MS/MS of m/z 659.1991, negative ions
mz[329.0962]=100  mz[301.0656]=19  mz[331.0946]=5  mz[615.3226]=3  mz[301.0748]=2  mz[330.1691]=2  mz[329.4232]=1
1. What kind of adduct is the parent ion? [2M-H]-
2. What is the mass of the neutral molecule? 330.1038
3. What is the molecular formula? C17H18N2O3S
4. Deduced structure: NS(=O)(=O)c1ccc(NC(=O)c2ccc(C3CCC3)cc2)cc1
5. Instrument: Bruker timsTOF Pro 2
6. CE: stepped 20/40/60 eV
7. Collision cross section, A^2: 258.5
